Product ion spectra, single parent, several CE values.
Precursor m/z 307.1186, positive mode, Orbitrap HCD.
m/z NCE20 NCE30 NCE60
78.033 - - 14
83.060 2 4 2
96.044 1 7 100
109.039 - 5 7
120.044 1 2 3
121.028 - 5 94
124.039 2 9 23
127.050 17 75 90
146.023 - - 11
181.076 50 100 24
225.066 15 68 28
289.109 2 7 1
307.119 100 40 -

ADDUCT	[M+H]+
FRAGMENTS	225.066 C13H9N2O2+, 181.076 C12H9N2+, 146.023 C8H4NO2+, 78.033 C5H4N+
FORMULA	C17H14N4O2
SMILES	Cn1ccnc1C(=O)c1ccc(NC(=O)c2ccccn2)cc1
NAME	N-{4-[(1-methyl-1H-imidazol-2-yl)carbonyl]phenyl}pyridine-2-carboxamide
